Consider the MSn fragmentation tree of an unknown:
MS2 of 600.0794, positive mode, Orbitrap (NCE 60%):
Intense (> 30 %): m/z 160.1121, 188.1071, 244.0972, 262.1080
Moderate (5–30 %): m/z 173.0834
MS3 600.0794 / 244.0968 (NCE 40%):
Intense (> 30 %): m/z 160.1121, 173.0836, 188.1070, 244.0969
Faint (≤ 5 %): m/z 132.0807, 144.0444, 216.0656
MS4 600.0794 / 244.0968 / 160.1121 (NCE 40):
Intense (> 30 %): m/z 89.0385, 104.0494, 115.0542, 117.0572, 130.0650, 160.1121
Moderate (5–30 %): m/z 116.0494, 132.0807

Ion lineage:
C27H27BrN3O6S+, minus C13H13BrN2O3S gives C14H14NO3+, minus C3O3 gives C11H14N+
- Adduct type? [M+H]+
- Elemental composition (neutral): C27H26BrN3O6S
- Identified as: STAT3-IN-3
- SMILES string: CCN(CC)c1ccc2cc(C(=O)N3CCN(C(=O)C4=Cc5c(Br)cccc5S4(=O)=O)CC3)c(=O)oc2c1
